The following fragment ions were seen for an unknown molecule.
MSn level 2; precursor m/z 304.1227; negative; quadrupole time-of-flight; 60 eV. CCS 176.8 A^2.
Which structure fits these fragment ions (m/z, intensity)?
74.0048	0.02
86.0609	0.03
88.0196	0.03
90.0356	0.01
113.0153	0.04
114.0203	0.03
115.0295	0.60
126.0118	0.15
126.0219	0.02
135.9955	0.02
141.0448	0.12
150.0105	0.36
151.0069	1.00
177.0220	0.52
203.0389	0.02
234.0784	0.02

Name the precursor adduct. [M-H]-. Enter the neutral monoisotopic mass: 305.1295. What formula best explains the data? C16H20ClN3O. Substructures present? amide; aniline nitrogen; nitrile; benzene ring; piperidine; aryl chloride. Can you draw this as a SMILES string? CCCC(=O)N1CCC(Nc2cccc(Cl)c2C#N)CC1.
